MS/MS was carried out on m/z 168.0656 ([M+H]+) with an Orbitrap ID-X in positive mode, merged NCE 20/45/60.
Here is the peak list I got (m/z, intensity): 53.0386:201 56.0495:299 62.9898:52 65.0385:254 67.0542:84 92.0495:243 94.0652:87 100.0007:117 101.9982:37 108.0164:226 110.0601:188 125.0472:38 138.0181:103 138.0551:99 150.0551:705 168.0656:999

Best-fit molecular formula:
C8H9NO3
What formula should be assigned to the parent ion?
C8H10NO3+
Write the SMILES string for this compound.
Cc1ccc(C(=O)O)c(=O)n1C
